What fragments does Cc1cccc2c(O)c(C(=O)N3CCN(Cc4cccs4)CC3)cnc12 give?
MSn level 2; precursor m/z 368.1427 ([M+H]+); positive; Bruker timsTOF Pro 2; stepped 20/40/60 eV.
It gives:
97.0112	100
186.0557	89
368.1433	80
183.0957	31
130.0657	18
270.1244	16
158.0609	14
229.0975	10
85.0770	6
142.0659	5
103.0549	4
185.0719	3
